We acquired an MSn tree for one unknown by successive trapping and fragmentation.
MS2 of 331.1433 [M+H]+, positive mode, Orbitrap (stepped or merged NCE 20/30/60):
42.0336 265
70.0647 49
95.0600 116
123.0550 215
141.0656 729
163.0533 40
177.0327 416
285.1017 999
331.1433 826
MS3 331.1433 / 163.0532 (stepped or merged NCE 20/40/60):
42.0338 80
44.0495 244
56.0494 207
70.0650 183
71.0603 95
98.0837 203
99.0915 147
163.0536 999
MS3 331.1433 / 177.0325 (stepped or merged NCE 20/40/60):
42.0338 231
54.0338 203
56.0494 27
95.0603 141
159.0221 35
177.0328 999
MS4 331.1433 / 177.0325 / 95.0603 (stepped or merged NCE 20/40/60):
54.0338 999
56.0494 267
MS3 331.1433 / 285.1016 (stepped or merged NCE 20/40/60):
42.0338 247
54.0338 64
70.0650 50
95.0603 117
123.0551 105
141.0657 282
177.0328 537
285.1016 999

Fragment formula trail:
C13H23N4O4S+, minus C8H12N2O2 gives C5H11N2O2S+
C13H23N4O4S+, minus C8H14N2O gives C5H9N2O3S+, minus H2O3S gives C5H7N2+
C13H23N4O4S+, minus C2H6O gives C11H17N4O3S+
Q: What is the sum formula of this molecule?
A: C13H22N4O4S
Q: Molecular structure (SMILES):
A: CCOC(=O)N1CCCN(S(=O)(=O)c2cn(C)c(C)n2)CC1
